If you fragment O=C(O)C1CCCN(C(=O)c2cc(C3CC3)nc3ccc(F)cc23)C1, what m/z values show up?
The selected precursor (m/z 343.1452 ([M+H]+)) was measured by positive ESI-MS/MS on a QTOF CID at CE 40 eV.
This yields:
strong (>30%): 188.088 [C12H11FN+] 343.146 [C19H20FN2O3+]
medium (5-30%): 186.072 [C12H9FN+] 187.080 [C12H10FN+] 214.067 [C13H9FNO+] 216.082 [C13H11FNO+]
CCS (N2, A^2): 179.3
